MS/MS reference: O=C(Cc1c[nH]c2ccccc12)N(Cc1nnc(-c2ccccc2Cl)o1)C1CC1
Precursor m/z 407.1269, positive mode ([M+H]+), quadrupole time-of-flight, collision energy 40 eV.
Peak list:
70.065:8 = C4H8N+
130.066:100 = C9H8N+
181.017:23 = C8H6ClN2O+
Collision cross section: 192.7
